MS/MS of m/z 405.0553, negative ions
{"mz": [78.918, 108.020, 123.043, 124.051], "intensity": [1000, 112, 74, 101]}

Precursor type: [M-H]-. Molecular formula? C17H19BrN4O3. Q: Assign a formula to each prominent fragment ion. 124.051 C5H6N3O-, 123.043 C5H5N3O-, 108.020 C4H2N3O-, 78.918 Br-. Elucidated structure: COc1ccc(Br)c(C(=O)N2CCC(n3cc(NC(C)=O)cn3)C2)c1. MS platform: Orbitrap ID-X. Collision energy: NCE 60%.
